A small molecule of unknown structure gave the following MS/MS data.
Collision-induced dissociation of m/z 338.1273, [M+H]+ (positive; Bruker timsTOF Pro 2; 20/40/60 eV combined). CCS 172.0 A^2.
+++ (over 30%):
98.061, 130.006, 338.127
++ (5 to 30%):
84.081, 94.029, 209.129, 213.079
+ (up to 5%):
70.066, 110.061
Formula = C16H20ClN3O3
Smiles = O=C1CCCC(C(=O)N2CCC(Oc3cncc(Cl)c3)CC2)N1
